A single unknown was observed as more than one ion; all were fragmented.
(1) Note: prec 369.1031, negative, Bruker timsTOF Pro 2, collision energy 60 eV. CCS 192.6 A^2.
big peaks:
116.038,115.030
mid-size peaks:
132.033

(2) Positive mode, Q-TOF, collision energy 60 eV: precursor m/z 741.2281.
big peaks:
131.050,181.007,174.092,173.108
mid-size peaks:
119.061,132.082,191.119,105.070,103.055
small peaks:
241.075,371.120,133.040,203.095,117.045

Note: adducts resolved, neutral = 370.1104 from 369.1031 as [M-H]-, 370.1104 from 741.2281 as [2M+H]+.
Predicted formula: C18H18N4O3S. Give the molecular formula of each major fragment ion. from the [2M+H]+ precursor, 174.092 C11H12NO+; 173.108 C11H13N2+; 132.082 C9H10N+; 131.050 C9H7O+; 119.061 C7H7N2+. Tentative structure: C1C(=O)NCCN(S(=O)(=O)c2c[nH]c3ncccc23)C1c1ccccc1.
